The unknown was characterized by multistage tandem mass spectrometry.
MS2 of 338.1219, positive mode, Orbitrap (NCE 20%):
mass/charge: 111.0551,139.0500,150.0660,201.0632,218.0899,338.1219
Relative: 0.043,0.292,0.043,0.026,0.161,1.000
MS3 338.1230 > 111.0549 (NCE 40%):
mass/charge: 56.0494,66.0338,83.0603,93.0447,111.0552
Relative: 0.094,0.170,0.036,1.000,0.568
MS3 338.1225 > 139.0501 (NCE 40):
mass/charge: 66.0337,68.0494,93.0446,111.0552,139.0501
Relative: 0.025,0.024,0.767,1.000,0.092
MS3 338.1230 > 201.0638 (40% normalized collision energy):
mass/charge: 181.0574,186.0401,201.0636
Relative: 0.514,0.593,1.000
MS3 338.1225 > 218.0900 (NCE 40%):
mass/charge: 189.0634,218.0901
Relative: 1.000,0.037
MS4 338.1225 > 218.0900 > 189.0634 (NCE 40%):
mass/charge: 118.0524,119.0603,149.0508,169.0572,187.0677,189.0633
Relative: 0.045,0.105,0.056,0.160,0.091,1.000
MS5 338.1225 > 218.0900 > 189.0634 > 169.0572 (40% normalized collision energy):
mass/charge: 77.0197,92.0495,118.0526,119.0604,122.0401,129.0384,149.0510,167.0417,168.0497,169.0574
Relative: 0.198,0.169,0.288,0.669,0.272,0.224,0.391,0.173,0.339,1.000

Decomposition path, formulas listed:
C15H15F3N5O+ -(C6H7N3O)-> C9H8F3N2+
C15H15F3N5O+ -(C6H4N2O)-> C9H11F3N3+ -(CH3N)-> C8H8F3N2+ -(FH)-> C8H7F2N2+
What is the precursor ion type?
[M+H]+
State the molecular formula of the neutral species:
C15H14F3N5O
Enter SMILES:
Nc1cccnc1C(=O)N1CCC(c2nccc(C(F)(F)F)n2)C1
